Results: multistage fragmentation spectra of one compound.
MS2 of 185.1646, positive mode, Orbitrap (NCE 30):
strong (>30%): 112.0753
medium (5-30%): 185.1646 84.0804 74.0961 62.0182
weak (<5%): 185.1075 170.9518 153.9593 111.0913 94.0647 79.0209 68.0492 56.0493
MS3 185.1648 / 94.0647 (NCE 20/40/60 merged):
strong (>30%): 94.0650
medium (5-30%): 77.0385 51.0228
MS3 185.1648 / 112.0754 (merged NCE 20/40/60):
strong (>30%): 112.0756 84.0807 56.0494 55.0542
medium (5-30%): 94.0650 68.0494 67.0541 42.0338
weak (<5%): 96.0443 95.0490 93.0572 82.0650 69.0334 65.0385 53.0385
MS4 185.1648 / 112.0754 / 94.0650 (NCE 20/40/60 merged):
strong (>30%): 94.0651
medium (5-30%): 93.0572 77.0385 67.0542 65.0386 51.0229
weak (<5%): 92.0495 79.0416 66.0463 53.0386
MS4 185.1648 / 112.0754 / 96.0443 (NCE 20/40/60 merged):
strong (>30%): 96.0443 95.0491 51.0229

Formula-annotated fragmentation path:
C10H21N2O+, minus C4H13NO gives C6H8N+
C10H21N2O+, minus C4H11N gives C6H10NO+, minus H2O gives C6H8N+
C10H21N2O+, minus C4H11N gives C6H10NO+, minus CH4 gives C5H6NO+
Q: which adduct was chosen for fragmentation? [M+H]+. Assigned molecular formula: C10H20N2O. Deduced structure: CCC(C)NC(=O)C1CCNCC1.
